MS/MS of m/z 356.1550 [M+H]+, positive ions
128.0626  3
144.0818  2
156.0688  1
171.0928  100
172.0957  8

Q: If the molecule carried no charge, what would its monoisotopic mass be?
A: 355.1467
Q: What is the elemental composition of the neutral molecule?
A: C18H21N5OS
Q: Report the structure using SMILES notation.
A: Cc1cc(-n2cccn2)ccc1CNc1nc(C2CCOCC2)ns1
Q: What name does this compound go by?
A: N-{[2-methyl-4-(1H-pyrazol-1-yl)phenyl]methyl}-3-(oxan-4-yl)-1,2,4-thiadiazol-5-amine
Q: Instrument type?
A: Bruker timsTOF Pro 2
Q: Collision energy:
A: 40 eV
Q: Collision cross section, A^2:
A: 175.7
